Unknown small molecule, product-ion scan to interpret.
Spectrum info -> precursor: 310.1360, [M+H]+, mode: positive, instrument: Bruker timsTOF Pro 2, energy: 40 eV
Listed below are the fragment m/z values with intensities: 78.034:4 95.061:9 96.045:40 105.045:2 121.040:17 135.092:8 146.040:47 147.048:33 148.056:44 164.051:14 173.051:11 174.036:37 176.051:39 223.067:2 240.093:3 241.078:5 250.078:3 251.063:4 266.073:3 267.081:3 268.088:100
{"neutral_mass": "309.1277", "precursor_ion": "C18H17FN3O+", "formula": "C18H16FN3O", "rdbe": "12", "smiles": "CC(C)N(C(=O)c1cnc2ccc(F)cc2c1)c1cccnc1"}
